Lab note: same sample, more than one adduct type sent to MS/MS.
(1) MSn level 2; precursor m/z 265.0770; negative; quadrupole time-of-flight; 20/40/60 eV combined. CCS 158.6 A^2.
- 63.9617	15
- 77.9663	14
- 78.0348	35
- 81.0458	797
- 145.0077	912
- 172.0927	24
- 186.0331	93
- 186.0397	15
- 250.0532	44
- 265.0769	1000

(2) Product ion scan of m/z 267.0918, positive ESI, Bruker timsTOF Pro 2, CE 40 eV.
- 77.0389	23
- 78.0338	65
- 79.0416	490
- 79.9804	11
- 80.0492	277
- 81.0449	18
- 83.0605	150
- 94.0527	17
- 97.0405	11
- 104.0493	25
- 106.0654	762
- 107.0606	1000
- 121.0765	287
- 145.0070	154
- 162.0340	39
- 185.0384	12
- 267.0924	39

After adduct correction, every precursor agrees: 266.0843 from 265.0770 as [M-H]-; 266.0845 from 267.0918 as [M+H]+.
Best-fit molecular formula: C11H14N4O2S
What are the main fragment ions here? from the [M+H]+ precursor, 121.0765 C7H9N2+; 107.0606 C6H7N2+; 106.0654 C7H8N+; 80.0492 C5H6N+; 79.0416 C5H5N+
Canonical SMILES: CC(NS(=O)(=O)c1cnn(C)c1)c1cccnc1
